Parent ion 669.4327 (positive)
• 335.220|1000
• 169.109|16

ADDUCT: [2M+H]+
FORMULA: C16H26N6O2
PRECURSOR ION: C32H53N12O4+
FRAGMENTS: 335.220 C16H27N6O2+
SMILES: O=C(CCC1CCCCC1)N1CCN(C(=O)Cn2cnnn2)CC1
INSTRUMENT: Bruker timsTOF Pro 2
COLLISION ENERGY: 20 eV
CCS: 252.6
